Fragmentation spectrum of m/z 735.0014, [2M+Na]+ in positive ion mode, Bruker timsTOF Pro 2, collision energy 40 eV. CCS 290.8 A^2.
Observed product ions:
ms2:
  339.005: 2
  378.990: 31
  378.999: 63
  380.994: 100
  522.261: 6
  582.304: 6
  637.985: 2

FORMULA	C14H13ClN2O3S2
RDBE	9
